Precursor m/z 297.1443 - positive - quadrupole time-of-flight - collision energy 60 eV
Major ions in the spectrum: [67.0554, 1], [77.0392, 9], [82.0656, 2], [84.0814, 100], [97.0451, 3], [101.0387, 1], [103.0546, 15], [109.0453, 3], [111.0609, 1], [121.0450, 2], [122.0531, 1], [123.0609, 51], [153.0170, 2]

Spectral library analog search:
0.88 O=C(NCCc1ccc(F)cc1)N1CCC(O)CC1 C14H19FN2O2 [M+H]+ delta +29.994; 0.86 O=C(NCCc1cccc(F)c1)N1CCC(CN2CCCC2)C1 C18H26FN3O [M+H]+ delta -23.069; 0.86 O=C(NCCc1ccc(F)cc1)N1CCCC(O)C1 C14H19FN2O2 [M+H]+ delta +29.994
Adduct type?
[M+H]+
Possible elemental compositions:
C14H20N2O5 (-0.7 ppm), C20H18F2 (-2.1 ppm), C15H21FN2OS (+3.9 ppm), C10H24N4O2S2 (+10.0 ppm); 31 CHNOPSFCl formulas within 10 ppm
Q: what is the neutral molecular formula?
C15H21FN2OS
Write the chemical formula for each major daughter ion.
123.0609 C8H8F+; 103.0546 C8H7+; 84.0814 C5H10N+
Does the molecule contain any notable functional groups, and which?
amide, secondary amine, thioether, benzene ring, piperidine, aryl fluoride
Proposed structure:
c1(CNC(=O)C2CCCCN2)ccc(F)cc1CSC
Q: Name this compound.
(2S)-N-({4-fluoro-2-[(methylsulfanyl)methyl]phenyl}methyl)piperidine-2-carboxamide
